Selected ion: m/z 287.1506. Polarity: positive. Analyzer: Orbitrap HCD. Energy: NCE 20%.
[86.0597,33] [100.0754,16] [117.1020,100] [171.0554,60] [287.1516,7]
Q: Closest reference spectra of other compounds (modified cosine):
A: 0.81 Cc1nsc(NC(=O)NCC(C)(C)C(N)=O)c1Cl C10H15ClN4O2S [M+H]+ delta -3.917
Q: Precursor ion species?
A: [M+H]+
Q: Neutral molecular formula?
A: C15H18N4O2
Q: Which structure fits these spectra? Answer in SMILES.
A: CC(=O)NCCN(C)C(=O)c1ccccc1-c1ncc[nH]1
